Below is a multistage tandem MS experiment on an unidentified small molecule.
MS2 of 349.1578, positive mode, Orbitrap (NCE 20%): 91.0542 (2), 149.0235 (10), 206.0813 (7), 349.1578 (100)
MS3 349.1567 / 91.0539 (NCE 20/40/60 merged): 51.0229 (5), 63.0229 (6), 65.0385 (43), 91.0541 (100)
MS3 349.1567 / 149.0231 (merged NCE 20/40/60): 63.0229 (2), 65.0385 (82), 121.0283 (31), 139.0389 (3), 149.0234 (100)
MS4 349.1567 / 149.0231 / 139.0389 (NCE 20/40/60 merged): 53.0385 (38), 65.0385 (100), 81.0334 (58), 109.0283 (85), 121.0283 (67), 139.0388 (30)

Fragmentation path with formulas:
C18H25N2O3S+, minus C11H18N2O3S gives C7H7+
C18H25N2O3S+, minus C10H20N2S gives C8H5O3+
1. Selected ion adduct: [M+H]+
2. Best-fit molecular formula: C18H24N2O3S
3. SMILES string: O=C(c1ccc2c(c1)OCO2)N1CCCN(C2CCSCC2)CC1
